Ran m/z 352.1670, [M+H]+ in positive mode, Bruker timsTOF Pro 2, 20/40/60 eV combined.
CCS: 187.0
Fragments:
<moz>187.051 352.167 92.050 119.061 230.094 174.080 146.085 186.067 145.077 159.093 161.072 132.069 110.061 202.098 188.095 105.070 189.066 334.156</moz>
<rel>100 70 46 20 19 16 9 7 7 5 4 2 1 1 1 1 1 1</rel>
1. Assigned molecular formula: C20H21N3O3
2. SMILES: Cc1ccn2c(=O)c(C(=O)NCCOc3c(C)cccc3C)cnc2c1
